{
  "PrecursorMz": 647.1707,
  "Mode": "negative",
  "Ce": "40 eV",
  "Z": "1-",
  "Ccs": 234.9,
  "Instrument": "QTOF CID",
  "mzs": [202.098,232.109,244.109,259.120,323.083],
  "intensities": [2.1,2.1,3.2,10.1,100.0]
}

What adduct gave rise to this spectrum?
[2M-H]-
Predicted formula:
C13H16N4O4S
SMILES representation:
O=S(N)(=O)c1cc(C(=O)N2CCCC(c3ccn[nH]3)C2)co1
Identified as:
4-[3-(1H-pyrazol-5-yl)piperidine-1-carbonyl]furan-2-sulfonamide
